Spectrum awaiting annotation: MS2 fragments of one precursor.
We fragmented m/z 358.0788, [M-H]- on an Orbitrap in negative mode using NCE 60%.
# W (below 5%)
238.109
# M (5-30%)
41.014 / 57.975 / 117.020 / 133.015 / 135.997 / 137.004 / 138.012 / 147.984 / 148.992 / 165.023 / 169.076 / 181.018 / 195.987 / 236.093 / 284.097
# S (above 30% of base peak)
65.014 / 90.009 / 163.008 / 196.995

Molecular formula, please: C16H17N5OS2. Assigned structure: CSc1nc(N)nc(SCC(=O)Nc2c(C)cccc2C)c1C#N.
